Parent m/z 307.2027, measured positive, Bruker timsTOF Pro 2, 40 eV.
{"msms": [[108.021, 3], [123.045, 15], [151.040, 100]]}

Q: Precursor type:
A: [M+H]+
Q: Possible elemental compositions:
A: C14H27FN2O4 (-0.2 ppm), C10H26N8OS (+1.3 ppm), C17H26N2O3 (+3.5 ppm); 15 CHNOPSFCl formulas within 10 ppm
Q: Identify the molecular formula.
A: C17H26N2O3
Q: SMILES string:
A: CNCC1CCN(C(=O)c2ccc(OC(C)C)c(OC)c2)C1
